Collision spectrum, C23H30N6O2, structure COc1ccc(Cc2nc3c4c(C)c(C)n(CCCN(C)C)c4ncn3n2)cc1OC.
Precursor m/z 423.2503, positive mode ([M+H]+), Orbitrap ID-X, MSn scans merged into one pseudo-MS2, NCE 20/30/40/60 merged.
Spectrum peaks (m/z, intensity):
86.0964:6[C5H12N+] 107.0492:7[C7H7O+] 151.0754:100[C9H11O2+] 228.1246:17[C12H14N5+] 352.1769:6[C19H22N5O2+] 362.1612:6[C20H20N5O2+] 378.1928:74[C21H24N5O2+] 423.2506:49[C23H31N6O2+]
